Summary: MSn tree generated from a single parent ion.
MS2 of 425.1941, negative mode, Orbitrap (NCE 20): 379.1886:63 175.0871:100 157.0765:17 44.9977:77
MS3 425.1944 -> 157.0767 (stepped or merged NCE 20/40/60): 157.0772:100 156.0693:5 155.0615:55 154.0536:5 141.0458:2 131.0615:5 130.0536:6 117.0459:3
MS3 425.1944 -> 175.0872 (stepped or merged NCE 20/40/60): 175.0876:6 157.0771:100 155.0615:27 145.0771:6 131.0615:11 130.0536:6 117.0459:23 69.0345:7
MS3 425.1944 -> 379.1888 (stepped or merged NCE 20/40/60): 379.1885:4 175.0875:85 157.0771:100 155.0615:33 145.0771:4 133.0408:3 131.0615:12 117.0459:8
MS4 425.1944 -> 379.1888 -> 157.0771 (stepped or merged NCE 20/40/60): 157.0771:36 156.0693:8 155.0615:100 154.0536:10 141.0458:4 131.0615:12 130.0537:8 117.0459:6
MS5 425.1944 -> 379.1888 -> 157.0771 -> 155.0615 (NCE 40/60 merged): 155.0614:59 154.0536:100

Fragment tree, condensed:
C21H25N6O4- -(C11H16N4O4)-> C10H9N2-
C21H25N6O4- -(C11H14N4O3)-> C10H11N2O-
C21H25N6O4- -(CH2O2)-> C20H23N6O2- -(C10H14N4O2)-> C10H9N2- -(H2)-> C10H7N2-
Which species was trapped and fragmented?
[M+HCOO]-
Formula:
C20H24N6O2
Candidate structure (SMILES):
O=C(Nc1ccccc1N1CCCC1=O)NC1CCCN(c2ncccn2)C1
